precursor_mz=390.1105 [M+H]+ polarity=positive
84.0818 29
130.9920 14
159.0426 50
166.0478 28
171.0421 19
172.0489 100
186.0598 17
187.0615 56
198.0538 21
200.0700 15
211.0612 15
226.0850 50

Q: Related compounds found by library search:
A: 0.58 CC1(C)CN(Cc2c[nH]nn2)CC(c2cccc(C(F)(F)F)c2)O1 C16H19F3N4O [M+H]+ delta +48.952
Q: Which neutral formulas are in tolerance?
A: C13H17ClF5N5O (-2.5 ppm), C16H18F3N3O3S (+2.9 ppm), C16H16FN7O2S (-9.8 ppm); 149 CHNOPSFCl formulas within 10 ppm
Q: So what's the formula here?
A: C16H18F3N3O3S
Q: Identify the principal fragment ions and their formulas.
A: 226.0850 C12H11F3N+; 171.0421 C9H6F3+; 159.0426 C8H6F3+; 84.0818 C5H10N+
Q: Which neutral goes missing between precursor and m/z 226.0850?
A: C4H8N2O3S
Q: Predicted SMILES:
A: c1nc(S(=O)(=O)N2CC(c3cccc(C(F)(F)F)c3)OC(C)(C)C2)c[nH]1
Q: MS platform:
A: Bruker timsTOF Pro 2
Q: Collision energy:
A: 60 eV
Q: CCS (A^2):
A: 183.7
